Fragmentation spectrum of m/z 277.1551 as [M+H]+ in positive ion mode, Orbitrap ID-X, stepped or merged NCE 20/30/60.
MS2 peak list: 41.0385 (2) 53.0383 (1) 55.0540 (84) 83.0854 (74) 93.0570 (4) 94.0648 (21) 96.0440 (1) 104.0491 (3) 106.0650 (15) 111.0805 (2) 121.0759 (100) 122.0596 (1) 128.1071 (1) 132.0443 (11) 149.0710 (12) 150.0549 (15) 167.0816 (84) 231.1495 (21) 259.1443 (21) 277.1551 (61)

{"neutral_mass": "276.1474", "precursor_ion": "C15H21N2O3+", "fragments": "167.0816 C8H11N2O2+; 121.0759 C7H9N2+; 55.0540 C4H7+", "formula": "C15H20N2O3", "rdbe": "7", "groups": "carboxylic acid; amide; pyridine", "smiles": "O=C(NC(Cc1ccccn1)C(=O)O)C1CCCCC1"}
